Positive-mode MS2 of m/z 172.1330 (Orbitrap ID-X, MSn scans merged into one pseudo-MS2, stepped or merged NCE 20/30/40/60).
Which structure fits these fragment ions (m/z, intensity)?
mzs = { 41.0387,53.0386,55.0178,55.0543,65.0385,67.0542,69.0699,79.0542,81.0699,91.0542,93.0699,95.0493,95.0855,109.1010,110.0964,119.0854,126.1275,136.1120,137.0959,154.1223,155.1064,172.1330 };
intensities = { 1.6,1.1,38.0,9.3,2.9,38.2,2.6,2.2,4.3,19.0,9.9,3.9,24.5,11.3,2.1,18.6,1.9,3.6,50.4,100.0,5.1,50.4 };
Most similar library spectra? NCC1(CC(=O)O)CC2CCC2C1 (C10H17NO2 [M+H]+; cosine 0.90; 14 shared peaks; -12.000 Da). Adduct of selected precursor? [M+H]+. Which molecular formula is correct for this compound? C9H17NO2. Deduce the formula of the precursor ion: C9H18NO2+. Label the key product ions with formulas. 154.1223 C9H16NO+, 137.0959 C9H13O+, 67.0542 C5H7+. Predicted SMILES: C1CCCC(CN)(CC(=O)O)C1. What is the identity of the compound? gabapentin.
